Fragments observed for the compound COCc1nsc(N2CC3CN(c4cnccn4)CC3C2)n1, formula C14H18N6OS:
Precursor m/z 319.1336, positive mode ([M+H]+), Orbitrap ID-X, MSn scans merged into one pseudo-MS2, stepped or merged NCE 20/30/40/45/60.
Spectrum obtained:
strong (>30%): 287.1073 319.1335
medium (5-30%): 71.9901 80.0493 120.0554 146.0710 158.0711 160.0867 180.9841
